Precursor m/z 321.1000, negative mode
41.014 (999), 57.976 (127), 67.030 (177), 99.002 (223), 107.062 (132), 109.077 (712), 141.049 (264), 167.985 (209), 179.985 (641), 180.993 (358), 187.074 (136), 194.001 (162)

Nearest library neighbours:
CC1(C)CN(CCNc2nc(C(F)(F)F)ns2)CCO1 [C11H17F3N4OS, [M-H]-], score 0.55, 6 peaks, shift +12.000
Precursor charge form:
[M-H]-
Candidate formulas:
C14H23FO3S2 (0.0 ppm), C12H17F3N4OS (-0.7 ppm), C16H19ClN2O3 (-3.6 ppm); 32 CHNOPSFCl formulas within 5 ppm
So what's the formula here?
C12H17F3N4OS
Top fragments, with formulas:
179.985 C4HF3N3S-; 167.985 C3HF3N3S-; 109.077 C6H9N2-
Proposed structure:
C1(C(=O)NCCC)CCCN(c2nc(C(F)(F)F)ns2)C1
MS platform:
Orbitrap ID-X
CE:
60% (normalized)
